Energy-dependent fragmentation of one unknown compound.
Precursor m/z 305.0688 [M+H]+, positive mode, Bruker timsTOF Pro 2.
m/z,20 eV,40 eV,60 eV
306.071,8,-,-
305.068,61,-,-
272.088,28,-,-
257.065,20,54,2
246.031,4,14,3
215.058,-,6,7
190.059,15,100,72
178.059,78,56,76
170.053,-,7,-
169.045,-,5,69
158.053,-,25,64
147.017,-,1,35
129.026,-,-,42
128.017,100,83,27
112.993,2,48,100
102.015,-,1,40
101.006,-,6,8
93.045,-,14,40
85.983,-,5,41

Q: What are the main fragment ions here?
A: 190.059 C7H7F3N3+, 178.059 C6H7F3N3+, 158.053 C6H6F2N3+, 147.017 C5H2F3N2+, 129.026 C5H3F2N2+, 128.017 C5H6NOS+, 93.045 C5H5N2+
Q: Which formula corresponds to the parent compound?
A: C11H11F3N4OS
Q: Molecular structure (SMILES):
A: COc1cc(CN(C)c2nccc(C(F)(F)F)n2)sn1
